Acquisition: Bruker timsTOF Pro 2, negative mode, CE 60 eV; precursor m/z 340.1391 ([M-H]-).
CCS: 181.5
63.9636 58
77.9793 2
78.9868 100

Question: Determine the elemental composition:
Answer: C17H24FNO3S
Question: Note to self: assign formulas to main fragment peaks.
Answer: 78.9868 CH3O2S-; 63.9636 O2S-
Question: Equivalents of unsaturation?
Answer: 6
Question: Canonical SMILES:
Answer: CC(C)(CNC(=O)CS(=O)(=O)C1CCCC1)c1cccc(F)c1
